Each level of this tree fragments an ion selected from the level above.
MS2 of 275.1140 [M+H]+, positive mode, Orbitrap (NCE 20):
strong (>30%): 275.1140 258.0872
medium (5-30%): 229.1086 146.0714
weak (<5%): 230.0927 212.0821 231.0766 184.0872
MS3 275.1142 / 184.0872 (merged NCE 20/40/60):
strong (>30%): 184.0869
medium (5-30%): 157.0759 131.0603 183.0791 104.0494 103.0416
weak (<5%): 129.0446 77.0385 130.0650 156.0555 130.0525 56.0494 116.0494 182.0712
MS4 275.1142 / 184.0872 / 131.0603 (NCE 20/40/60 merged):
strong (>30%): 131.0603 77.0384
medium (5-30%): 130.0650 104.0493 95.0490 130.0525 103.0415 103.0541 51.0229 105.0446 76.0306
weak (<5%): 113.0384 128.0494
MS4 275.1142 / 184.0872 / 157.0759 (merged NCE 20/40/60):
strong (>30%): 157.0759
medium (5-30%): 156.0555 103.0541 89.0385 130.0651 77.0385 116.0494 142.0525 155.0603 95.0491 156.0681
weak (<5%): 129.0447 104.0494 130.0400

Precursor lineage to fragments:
C13H15N4O3+, minus C2H5NO3 gives C11H10N3+, minus C3H3N gives C8H7N2+
C13H15N4O3+, minus C2H5NO3 gives C11H10N3+, minus CHN gives C10H9N2+
What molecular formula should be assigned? C13H14N4O3
What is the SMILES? NC(=O)CCC(Nc1ncnc2ccccc12)C(=O)O
